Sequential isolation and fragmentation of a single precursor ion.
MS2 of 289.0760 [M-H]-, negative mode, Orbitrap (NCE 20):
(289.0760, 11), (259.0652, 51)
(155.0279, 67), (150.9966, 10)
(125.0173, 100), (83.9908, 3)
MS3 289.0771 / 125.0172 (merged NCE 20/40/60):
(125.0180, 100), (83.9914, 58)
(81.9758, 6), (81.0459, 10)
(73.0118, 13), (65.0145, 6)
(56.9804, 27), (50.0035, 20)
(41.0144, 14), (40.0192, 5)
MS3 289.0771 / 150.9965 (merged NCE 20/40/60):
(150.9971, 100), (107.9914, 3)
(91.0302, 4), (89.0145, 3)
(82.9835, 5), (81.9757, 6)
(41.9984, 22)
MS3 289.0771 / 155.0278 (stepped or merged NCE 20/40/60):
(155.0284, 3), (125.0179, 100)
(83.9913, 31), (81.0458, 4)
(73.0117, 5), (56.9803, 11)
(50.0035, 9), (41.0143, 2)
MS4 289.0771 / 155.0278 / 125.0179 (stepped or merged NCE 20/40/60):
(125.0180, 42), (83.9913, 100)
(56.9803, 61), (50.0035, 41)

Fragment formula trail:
C13H13N4O2S-, minus C8H8N2O2 gives C5H5N2S-
C13H13N4O2S-, minus C7H10N2O gives C6H3N2OS-
C13H13N4O2S-, minus C7H6N2O gives C6H7N2OS-, minus CH2O gives C5H5N2S-
Write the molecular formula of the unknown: C13H14N4O2S
Best-matching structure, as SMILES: O=C(NCc1cccnc1)Nc1nc2c(s1)COCC2
